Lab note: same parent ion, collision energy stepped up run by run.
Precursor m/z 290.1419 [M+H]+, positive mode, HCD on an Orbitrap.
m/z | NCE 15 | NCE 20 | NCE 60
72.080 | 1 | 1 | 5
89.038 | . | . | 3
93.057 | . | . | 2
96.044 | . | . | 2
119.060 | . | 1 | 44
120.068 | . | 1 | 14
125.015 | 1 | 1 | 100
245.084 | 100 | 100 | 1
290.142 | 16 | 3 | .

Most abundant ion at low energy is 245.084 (C14H14ClN2+); at high energy it is 125.015 (C7H6Cl+).
fragments: 245.084 C14H14ClN2+, 125.015 C7H6Cl+, 120.068 C7H8N2+, 119.060 C7H7N2+
formula: C16H20ClN3
class: Benzenoids > Benzene and substituted derivatives > Benzylamines
smiles: CN(C)CCN(Cc1ccc(Cl)cc1)c1ccccn1
name: Chloropyramine
